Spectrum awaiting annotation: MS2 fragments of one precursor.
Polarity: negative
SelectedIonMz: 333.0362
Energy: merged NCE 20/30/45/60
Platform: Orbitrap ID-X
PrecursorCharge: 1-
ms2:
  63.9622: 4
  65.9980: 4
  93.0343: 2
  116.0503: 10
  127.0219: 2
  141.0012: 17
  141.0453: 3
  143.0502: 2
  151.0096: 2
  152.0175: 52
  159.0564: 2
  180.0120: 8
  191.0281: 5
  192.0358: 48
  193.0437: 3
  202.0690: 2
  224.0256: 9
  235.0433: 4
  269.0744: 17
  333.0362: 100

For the [M-H]- case the neutral comes to 333.0362 + 1.0073 = 334.0435 Da.
55 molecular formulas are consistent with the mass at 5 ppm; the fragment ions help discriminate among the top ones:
C12H12F2N2O5S -0.1 ppm, 91%
C9H15N6O2PS2 -0.2 ppm, 94%
C15H14N2O3S2 -3.3 ppm, 100%
The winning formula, C15H14N2O3S2, shows a -3.3 ppm deviation and RDBE 10.
Peak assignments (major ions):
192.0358 C9H8N2OS-, loss of C6H5O2S
191.0281 C9H7N2OS-, loss of C6H6O2S
141.0012 C6H5O2S-, loss of C9H8N2OS
63.9622 O2S-, loss of C15H13N2OS
Verdict: Cc1sc2nc(CS(=O)(=O)c3ccccc3)[nH]c(=O)c2c1C (formula C15H14N2O3S2).
